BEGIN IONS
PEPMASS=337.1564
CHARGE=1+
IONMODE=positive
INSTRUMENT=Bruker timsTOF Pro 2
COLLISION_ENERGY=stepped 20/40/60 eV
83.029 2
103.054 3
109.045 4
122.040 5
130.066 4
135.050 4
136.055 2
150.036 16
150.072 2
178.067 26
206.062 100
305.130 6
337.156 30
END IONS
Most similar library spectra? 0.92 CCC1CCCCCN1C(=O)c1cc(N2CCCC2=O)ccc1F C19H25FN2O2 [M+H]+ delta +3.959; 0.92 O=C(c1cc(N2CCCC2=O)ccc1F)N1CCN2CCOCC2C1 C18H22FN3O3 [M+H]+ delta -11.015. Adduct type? [M+H]+. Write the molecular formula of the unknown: C17H21FN2O4. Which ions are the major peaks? 206.062 C11H9FNO2+; 178.067 C10H9FNO+; 150.036 C8H5FNO+. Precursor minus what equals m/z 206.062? C6H13NO2. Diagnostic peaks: 109.045 = fluorobenzyl. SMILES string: COCC1CN(C(=O)c2cc(N3CCCC3=O)ccc2F)CCO1.
